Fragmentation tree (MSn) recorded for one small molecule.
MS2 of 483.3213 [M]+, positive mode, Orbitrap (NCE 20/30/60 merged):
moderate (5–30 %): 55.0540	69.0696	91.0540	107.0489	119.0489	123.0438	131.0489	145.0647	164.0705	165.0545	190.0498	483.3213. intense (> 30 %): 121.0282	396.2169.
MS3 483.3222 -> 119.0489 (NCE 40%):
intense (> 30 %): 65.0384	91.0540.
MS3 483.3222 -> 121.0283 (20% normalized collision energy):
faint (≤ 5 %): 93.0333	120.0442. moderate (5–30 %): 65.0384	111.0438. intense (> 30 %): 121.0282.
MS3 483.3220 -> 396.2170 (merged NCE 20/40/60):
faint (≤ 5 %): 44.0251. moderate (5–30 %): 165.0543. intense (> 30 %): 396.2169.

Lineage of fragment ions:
C29H43N2O4+ -(C21H36N2O3)-> C8H7O+
C29H43N2O4+ -(C22H38N2O2)-> C7H5O2+
C29H43N2O4+ -(C5H13N)-> C24H30NO4+
formula	C29H43N2O4+
class	Benzenoids > Benzene and substituted derivatives > Anilides
name	Otilonium
smiles	CCCCCCCCOc1ccccc1C(=O)Nc1ccc(C(=O)OCC[N+](C)(CC)CC)cc1
